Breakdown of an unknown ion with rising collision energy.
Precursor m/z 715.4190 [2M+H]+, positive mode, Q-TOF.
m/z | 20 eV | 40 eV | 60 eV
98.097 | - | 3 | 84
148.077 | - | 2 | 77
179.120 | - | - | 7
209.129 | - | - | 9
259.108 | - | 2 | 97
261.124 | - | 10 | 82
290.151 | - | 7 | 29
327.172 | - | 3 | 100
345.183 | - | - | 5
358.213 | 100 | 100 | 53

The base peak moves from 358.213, C20H28N3O3+, at the lowest energy to 327.172, C19H23N2O3+, at the highest.
- Formula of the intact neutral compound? C20H27N3O3
- Assigned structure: CNC(=O)c1ccc(CN(C)C(=O)C2CC(=O)N(C3CCCC3)C2)cc1
